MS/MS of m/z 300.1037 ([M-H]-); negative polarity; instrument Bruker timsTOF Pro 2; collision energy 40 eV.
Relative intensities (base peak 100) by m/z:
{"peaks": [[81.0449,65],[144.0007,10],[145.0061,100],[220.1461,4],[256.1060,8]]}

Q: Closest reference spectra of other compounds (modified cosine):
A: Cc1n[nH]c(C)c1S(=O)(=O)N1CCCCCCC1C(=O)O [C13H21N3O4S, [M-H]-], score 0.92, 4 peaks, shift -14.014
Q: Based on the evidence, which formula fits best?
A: C12H19N3O4S
Q: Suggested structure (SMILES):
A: Cc1[nH]ncc1S(=O)(=O)N1CCCCCCC1C(=O)O
Q: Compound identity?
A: 1-[(5-methyl-1H-pyrazol-4-yl)sulfonyl]azocane-2-carboxylic acid
